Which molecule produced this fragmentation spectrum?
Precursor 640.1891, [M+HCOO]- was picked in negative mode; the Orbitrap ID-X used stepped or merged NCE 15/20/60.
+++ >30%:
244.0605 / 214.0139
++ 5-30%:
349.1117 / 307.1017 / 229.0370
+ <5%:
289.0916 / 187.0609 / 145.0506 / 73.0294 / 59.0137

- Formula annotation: C27H33NO14
- Propose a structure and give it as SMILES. COc1c2ccoc2nc2c(OC)c(OC3OC(C)C(O)C(OC4OC(CO)C(O)C(O)C4O)C3OC(C)=O)ccc12
- What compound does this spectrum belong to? Haplosidine
- Natural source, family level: Rutaceae
